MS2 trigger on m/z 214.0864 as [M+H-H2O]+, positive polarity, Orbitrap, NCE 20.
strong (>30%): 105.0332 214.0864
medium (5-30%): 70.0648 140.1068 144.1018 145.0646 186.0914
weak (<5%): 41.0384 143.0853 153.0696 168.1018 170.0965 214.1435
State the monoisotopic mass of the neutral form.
231.0895
What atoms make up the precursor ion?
C13H12NO2+
Identify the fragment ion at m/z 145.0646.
C10H9O+
Best-fit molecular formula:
C13H13NO3
Write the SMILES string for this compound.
O=C(c1ccccc1)N1CC2CC1(C(=O)O)C2
